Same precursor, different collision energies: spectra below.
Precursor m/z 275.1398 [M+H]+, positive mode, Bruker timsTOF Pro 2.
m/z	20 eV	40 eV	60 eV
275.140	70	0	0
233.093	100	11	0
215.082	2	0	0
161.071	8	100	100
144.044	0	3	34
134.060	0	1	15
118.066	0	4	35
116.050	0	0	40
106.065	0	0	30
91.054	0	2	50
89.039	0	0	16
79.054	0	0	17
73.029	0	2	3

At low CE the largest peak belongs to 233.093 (C12H13N2O3+); by high CE, 161.071 (C9H9N2O+) is largest.
Fragments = 233.093 C12H13N2O3+, 161.071 C9H9N2O+, 144.044 C9H6NO+
Formula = C15H18N2O3
Name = propan-2-yl 3-(8-methyl-4-oxo-3,4-dihydroquinazolin-3-yl)propanoate
Smiles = Cc1cccc2c(=O)n(CCC(=O)OC(C)C)cnc12
